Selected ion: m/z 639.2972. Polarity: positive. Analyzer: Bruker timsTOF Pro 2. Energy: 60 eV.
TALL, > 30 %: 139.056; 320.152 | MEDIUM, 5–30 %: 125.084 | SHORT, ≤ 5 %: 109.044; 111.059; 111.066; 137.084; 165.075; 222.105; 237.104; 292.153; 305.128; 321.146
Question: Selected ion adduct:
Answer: [2M+H]+
Question: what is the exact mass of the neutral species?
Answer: 319.1445
Question: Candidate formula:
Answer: C15H18FN5O2
Question: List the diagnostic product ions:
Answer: 109.044 = fluorobenzyl
Question: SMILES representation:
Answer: COc1ccc(F)cc1CNC(=O)C1Cn2c(C)nnc2CN1
